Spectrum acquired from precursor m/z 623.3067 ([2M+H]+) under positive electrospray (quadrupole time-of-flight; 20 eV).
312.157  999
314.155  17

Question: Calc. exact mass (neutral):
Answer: 311.1495
Question: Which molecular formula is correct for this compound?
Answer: C15H17N7O
Question: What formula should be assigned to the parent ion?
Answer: C30H35N14O2+
Question: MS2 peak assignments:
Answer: 312.157 C15H18N7O+
